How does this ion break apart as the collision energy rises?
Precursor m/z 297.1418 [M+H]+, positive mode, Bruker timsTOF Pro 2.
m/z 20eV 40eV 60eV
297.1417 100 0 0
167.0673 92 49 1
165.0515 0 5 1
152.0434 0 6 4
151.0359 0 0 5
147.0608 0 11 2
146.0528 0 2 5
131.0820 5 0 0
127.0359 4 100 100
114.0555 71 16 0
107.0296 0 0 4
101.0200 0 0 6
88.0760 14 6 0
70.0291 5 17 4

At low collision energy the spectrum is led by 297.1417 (C15H19F2N2O2+); at high energy, 127.0359 (C7H5F2+) takes over.
Assign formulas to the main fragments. 167.0673 C10H9F2+; 147.0608 C10H8F+; 127.0359 C7H5F2+; 114.0555 C5H8NO2+; 88.0760 C4H10NO+; 70.0291 C3H4NO+. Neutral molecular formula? C15H18F2N2O2. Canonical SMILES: O=C(NC(c1cc(F)ccc1F)C1CC1)N1CCOCC1.
